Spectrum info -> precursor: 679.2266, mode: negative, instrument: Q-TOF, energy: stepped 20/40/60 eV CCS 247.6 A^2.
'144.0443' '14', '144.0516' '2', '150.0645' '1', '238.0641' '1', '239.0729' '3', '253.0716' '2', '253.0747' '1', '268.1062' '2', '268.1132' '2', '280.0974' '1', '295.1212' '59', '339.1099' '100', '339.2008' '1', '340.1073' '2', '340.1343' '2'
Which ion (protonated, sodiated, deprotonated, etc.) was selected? [2M-H]-. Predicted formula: C17H16N4O4. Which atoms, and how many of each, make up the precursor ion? C34H31N8O8-. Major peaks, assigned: 339.1099 C17H15N4O4-, 295.1212 C16H15N4O2-, 144.0443 C9H6NO-. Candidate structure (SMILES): CC(C)(C(=O)O)n1cc(NC(=O)c2cc(O)nc3ccccc23)cn1. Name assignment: 2-[4-(2-hydroxyquinoline-4-amido)-1H-pyrazol-1-yl]-2-methylpropanoic acid.
